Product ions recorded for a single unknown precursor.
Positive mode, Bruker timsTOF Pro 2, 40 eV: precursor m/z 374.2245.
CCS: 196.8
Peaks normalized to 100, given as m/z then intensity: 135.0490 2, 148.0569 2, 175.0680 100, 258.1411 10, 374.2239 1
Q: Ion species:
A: [M+H]+
Q: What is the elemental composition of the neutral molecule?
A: C21H28FN3O2
Q: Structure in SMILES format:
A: Fc1ccccc1-n1ccc(CN2CCC(OCC3CCCCO3)CC2)n1
